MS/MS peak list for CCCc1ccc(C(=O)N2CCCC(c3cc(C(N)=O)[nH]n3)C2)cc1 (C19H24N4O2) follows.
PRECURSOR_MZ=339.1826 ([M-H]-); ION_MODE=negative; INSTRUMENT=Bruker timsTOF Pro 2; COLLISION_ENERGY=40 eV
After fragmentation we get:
mz,intensity,formula
339.1827,11,C19H23N4O2-
321.1739,9,C19H21N4O-
296.1761,100,C18H22N3O-
176.0538,7,
174.0653,11,C9H8N3O-
173.0805,5,
163.0963,12,
162.0909,7,C10H12NO-
158.0728,4,C9H8N3-
150.1032,14,C8H12N3-
148.0874,4,C8H10N3-
144.0553,3,C8H6N3-
133.0766,22,C8H9N2-
121.0767,82,C7H9N2-
80.0507,21,C5H6N-
80.0373,3,C4H4N2-
